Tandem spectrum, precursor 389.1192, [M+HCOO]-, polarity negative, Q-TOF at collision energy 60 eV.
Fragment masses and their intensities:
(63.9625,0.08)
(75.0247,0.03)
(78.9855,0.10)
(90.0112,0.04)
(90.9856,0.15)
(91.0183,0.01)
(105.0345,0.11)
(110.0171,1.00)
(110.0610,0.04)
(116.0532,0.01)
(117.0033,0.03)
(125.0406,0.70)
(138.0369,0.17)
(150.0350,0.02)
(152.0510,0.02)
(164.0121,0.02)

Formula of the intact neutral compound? C15H21FN2O4S. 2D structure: COc1ccc(CN(C)C(=O)NCC2CCS(=O)(=O)C2)cc1F.
